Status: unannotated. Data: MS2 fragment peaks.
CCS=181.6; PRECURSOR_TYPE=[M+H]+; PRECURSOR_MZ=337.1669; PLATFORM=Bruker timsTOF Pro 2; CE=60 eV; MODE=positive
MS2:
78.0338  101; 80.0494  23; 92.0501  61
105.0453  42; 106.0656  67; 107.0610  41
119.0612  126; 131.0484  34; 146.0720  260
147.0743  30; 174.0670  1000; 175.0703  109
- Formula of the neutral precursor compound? C19H20N4O2
- Annotated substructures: amide; benzene ring; morpholine; pyrazole; pyrimidine
- Give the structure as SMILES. Cc1cc(C)n2ncc(C(=O)N3CCOC(c4ccccc4)C3)c2n1
- Title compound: 4-{5,7-dimethylpyrazolo[1,5-a]pyrimidine-3-carbonyl}-2-phenylmorpholine
